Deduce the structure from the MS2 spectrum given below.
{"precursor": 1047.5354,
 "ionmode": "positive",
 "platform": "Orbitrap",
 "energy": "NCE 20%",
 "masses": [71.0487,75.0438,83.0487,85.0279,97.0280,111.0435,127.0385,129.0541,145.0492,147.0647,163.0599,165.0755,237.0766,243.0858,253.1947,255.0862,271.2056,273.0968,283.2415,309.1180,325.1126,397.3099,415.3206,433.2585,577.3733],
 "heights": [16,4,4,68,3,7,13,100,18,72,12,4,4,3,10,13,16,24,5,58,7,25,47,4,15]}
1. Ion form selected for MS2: [M+H]+
2. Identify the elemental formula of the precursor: C51H83O22+
3. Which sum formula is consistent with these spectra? C51H82O22
4. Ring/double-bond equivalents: 11
5. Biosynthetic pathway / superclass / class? Terpenoids / Steroids / Spirostane steroids
6. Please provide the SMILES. CC1CCC2(OC1)OC1CC3C4CC=C5CC(OC6OC(CO)C(OC7OC(CO)C(O)C(OC8OC(CO)C(O)C(O)C8O)C7O)C(O)C6OC6OC(C)C(O)C(O)C6O)CCC5(C)C4CCC3(C)C1C2C
7. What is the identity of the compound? Zingiberen newsaponin
